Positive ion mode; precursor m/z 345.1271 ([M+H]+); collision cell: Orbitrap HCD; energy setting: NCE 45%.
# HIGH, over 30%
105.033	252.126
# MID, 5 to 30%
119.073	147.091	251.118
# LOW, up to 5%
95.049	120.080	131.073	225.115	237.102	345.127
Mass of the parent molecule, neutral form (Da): 344.1195. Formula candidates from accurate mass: C18H20N2O3S (+1.0 ppm), C10H19ClF6N4 (-1.2 ppm), C21H16F4 (+2.9 ppm), C13H20F4N2O2S (+4.8 ppm); 41 CHNOPSFCl formulas within 5 ppm. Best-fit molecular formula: C18H20N2O3S. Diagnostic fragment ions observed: 105.033 = benzoyl. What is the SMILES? CCS(=O)(=O)Nc1ccc2c(c1)CN(C(=O)c1ccccc1)CC2.
